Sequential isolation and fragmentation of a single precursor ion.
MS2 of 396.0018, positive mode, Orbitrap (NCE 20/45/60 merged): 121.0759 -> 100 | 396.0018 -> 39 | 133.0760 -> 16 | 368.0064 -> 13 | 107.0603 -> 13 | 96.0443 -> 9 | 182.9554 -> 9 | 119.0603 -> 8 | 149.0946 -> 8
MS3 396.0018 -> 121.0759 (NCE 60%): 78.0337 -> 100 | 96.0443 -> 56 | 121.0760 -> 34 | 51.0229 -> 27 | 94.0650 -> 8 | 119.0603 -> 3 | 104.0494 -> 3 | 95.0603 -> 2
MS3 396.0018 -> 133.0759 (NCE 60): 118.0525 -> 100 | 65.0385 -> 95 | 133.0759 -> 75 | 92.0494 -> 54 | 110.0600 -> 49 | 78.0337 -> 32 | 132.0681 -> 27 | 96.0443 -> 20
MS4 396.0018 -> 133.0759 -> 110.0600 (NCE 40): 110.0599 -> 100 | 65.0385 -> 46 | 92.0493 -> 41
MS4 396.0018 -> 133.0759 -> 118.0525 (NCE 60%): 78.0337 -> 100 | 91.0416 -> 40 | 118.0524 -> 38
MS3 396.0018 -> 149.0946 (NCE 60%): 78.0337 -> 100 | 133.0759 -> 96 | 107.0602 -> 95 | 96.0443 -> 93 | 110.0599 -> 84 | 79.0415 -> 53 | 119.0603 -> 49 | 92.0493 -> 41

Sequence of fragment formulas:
C15H15BrN3O3S+ -(C8H6BrNO3S)-> C7H9N2+
C15H15BrN3O3S+ -(C7H6BrNO3S)-> C8H9N2+ -(CH3)-> C7H6N2+
C15H15BrN3O3S+ -(C7H4BrO3S)-> C8H11N3+
ADDUCT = [M+H]+
FORMULA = C15H14BrN3O3S
SMILES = O=C1CN(S(=O)(=O)c2ccc(Br)cc2)CCN1c1ccccn1
